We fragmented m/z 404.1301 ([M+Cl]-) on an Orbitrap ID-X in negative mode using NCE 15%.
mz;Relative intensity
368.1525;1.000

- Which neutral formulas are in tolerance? C21H24ClN3O (-0.2 ppm), C19H20FN5O2 (+1.6 ppm), C11H27N7O3S2 (-2.7 ppm), C11H24FN7O4S (+3.4 ppm); 30 CHNOPSFCl formulas within 5 ppm
- What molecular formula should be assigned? C19H20FN5O2
- Which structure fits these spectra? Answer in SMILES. O=C(c1n[nH]c2c1CCCC2)N1CCC(Nc2nc3c(F)cccc3o2)C1
